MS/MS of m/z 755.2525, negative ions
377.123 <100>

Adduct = [2M-H]-
Formula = C18H17F3N4O2
Instrument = Bruker timsTOF Pro 2
Collision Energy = 20 eV
Ccs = 265.2
